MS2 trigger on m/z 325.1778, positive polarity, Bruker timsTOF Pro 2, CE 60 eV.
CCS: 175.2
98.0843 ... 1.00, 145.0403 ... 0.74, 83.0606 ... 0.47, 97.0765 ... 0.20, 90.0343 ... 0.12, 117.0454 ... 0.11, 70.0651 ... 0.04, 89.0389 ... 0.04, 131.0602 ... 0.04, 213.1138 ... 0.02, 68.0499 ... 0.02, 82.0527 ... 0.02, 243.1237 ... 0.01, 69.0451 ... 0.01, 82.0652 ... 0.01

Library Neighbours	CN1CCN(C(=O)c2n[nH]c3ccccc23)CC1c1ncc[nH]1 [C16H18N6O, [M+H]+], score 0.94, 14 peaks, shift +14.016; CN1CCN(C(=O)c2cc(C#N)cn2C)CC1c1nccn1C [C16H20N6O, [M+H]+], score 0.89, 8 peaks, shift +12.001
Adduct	[M+H]+
Candidate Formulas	C14H29FN2OS2 (0.0 ppm), C17H20N6O (+2.0 ppm), C18H25FO4 (-9.8 ppm); 35 CHNOPSFCl formulas within 10 ppm
Formula	C17H20N6O
Groups	amide; tertiary amine; benzene ring; piperazine; imidazole; pyrazole
Smiles	c12ccccc1c(C(=O)N1CCN(C)C(c3nccn3C)C1)n[nH]2
